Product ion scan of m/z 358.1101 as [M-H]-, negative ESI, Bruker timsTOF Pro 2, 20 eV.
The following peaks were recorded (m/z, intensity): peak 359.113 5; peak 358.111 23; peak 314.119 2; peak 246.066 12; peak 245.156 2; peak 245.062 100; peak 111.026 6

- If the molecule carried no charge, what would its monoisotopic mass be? 359.1169
- Molecular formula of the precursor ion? C19H17FNO5-
- Fragment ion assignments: 111.026 C6H4FO-
- m/z 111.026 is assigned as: C6H4FO-
- Which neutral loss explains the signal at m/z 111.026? C13H13NO4
- Top-ranked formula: C19H18FNO5
- Unsaturation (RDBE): 11
- Can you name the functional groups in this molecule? carboxylic acid, amide, benzene ring, morpholine, aryl fluoride
- Identify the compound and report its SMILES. O=C(O)C1COCCN1C(=O)c1cccc(COc2cccc(F)c2)c1
